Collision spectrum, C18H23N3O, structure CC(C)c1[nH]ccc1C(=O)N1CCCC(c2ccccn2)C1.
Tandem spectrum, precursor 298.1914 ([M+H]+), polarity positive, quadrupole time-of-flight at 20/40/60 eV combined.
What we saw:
136.0763(100)
163.1236(85)
134.0970(31)
93.0578(21)
298.1919(18)
108.0814(18)
80.0504(7)
121.0529(7)
Ion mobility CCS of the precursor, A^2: 168.6
